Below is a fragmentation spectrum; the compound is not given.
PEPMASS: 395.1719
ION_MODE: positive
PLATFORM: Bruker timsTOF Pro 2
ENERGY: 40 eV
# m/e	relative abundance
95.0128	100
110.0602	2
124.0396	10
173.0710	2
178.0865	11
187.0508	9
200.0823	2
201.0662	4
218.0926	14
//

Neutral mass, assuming [M+H]+: 395.1719 - 1.0073 = 394.1646 Da.
For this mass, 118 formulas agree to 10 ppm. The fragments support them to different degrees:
C14H22N10O2S -0.4 ppm, 100%
C21H22N4O4 +1.3 ppm, 100%
C18H23FN4O5 -1.6 ppm, 100%
Candidate C21H22N4O4 preferred (+1.3 ppm, RDBE 13); candidates such as C14H22N10O2S achieve the same coverage only with more heteroatom kinds.
Breaking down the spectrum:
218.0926 C11H12N3O2+, loss of C10H11NO2
187.0508 C10H7N2O2+, loss of C11H16N2O2
178.0865 C10H12NO2+, loss of C11H11N3O2
124.0396 C6H6NO2+, loss of C15H17N3O2
95.0128 C5H3O2+, loss of C16H20N4O2
The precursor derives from 6-cyclopropyl-N-[1-(furan-2-carbonyl)piperidin-4-yl]-3-methyl-[1,2]oxazolo[5,4-b]pyridine-4-carboxamide (C21H22N4O4), SMILES Cc1noc2nc(C3CC3)cc(C(=O)NC3CCN(C(=O)c4ccco4)CC3)c12.
